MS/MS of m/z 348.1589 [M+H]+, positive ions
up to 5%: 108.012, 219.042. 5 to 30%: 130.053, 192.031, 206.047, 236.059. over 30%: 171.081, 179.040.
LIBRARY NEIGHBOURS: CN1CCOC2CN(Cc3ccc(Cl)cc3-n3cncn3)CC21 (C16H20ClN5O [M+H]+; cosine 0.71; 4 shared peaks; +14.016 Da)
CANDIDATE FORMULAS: C17H22ClN5O (+1.0 ppm), C15H26NO6P (+5.3 ppm), C12H28ClFN3O3P (-7.1 ppm); 59 CHNOPSFCl formulas within 10 ppm
FORMULA: C17H22ClN5O
FRAGMENTS: 236.059 C11H11ClN3O+
RDBE: 9
GROUPS: amide; secondary amine; pyridine; pyrrolidine; pyrazole; aryl chloride
SMILES: CNCC1CCN(C(=O)c2nc(-n3nc(C)cc3C)ccc2Cl)C1
INSTRUMENT: Bruker timsTOF Pro 2
COLLISION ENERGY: 60 eV
CCS: 249.0
